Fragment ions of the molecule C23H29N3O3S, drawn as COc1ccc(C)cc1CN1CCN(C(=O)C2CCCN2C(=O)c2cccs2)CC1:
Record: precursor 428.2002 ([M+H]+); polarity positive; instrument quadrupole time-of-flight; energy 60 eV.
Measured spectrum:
135.081 25 C9H11O+
110.990 62 C5H3OS+
107.086 6 C8H11+
105.070 100 C8H9+
103.054 12 C8H7+
91.054 2 C7H7+
79.054 17 C6H7+
77.039 12 C6H5+
Collision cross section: 197.2
